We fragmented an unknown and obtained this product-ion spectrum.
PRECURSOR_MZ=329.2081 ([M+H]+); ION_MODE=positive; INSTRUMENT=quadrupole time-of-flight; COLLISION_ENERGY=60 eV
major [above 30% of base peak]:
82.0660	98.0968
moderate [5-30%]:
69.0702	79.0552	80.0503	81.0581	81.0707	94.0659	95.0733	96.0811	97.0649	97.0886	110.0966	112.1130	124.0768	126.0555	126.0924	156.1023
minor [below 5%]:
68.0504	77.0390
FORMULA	C16H28N2O5
SMILES	COC(=O)C1(C)CN(C(=O)NCC2(OC)CCOCC2)CC1C
